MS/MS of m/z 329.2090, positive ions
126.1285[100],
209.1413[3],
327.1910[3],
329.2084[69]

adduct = [M+H]+
candidate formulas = C19H27F3O (+1.0 ppm), C17H24N6O (+1.7 ppm), C11H26F2N6O3 (-5.2 ppm), C12H24F4N6 (+5.7 ppm), C16H28N2O5 (+5.8 ppm); 26 CHNOPSFCl formulas within 10 ppm
formula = C17H24N6O
fragments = 126.1285 C8H16N+
smiles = CC(C(=O)NCc1nc(-c2cccnc2)n[nH]1)N1CCCCCC1
instrument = Bruker timsTOF Pro 2
collision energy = 20 eV
ccs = 186.3
